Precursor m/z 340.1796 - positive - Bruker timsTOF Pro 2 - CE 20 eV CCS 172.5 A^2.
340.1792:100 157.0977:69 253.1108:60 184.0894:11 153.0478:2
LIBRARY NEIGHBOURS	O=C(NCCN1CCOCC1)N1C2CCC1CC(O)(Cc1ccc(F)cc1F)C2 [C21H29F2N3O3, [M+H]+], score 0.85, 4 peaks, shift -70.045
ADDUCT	[M+H]+
FORMULA	C17H26ClN3O2
SMILES	CC(Cc1ccc(Cl)cc1)N(C)C(=O)NCCN1CCOCC1
